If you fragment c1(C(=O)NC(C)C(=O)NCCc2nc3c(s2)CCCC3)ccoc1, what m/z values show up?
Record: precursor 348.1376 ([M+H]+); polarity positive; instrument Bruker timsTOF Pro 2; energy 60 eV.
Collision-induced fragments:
168.0675 (3)
166.0689 (49)
154.0691 (33)
153.0607 (3)
138.0376 (15)
126.0387 (6)
113.0426 (7)
95.0132 (100)
85.0108 (2)
79.0545 (10)
77.0389 (4)
CCS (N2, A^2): 178.8
